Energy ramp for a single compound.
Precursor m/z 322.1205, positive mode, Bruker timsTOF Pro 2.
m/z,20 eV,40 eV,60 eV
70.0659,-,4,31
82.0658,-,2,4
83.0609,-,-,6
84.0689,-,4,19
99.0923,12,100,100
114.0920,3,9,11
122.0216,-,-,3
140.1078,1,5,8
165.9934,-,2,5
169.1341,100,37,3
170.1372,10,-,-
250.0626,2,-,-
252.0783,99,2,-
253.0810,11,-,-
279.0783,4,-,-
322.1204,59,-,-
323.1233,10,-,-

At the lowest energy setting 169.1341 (C9H17N2O+) is the base peak; at the highest, 99.0923 (C5H11N2+) is.
Question: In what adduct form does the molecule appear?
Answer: [M+H]+
Question: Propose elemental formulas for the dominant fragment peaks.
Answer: 252.0783 C9H13F3N3S+, 169.1341 C9H17N2O+, 114.0920 C6H12NO+, 99.0923 C5H11N2+, 84.0689 C4H8N2+, 70.0659 C4H8N+
Question: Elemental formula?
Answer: C13H18F3N3OS
Question: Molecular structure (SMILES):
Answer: CC(C)C(=O)N1CCN(Cc2nc(C(F)(F)F)cs2)CC1
